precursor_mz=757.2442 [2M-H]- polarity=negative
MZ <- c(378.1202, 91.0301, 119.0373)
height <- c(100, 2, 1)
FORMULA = C17H16F3N5O2
SMILES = O=C(NCC(CO)Cc1ccc(C(F)(F)F)cc1)c1ccc2[nH]nnc2n1
INSTRUMENT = Bruker timsTOF Pro 2
COLLISION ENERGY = stepped 20/40/60 eV
CCS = 269.2
